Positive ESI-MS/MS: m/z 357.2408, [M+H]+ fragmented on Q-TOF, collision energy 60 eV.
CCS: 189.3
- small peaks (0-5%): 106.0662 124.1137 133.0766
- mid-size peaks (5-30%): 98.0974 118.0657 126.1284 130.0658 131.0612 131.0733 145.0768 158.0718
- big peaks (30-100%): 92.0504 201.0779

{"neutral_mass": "356.2325", "formula": "C19H28N6O", "smiles": "n1(-c2cc(C)ccn2)nccc1NC(=O)N(C)CCC1CCCCN1C"}
